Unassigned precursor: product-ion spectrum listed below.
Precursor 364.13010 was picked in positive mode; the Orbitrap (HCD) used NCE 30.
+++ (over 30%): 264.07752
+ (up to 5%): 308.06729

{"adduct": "[M+Na]+", "neutral_mass": "341.1409", "neutral_losses": "C4H8 (butene) to 308.06729; C5H8O2 (a Boc group, as isobutene + CO2) to 264.07752", "formula": "C15H23N3O4S", "smiles": "CCOC(=O)c1csc(N2CCN(C(=O)OC(C)(C)C)CC2)n1"}
